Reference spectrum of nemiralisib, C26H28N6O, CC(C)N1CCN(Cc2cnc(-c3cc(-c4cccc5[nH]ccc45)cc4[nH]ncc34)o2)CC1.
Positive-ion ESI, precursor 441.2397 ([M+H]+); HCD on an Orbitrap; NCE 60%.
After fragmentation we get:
mz: 205.0765, int: 2
mz: 231.0912, int: 2
mz: 232.0873, int: 5 C15H10N3+
mz: 257.1071, int: 3
mz: 258.0929, int: 4
mz: 259.0982, int: 47
mz: 285.1143, int: 100 C18H13N4+
mz: 313.1092, int: 78 C19H13N4O+
